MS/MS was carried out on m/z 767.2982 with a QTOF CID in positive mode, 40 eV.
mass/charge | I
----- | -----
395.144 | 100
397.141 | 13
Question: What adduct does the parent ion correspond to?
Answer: [2M+Na]+
Question: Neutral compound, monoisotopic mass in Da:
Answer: 372.1541
Question: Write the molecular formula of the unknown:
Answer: C17H28N2O3S2
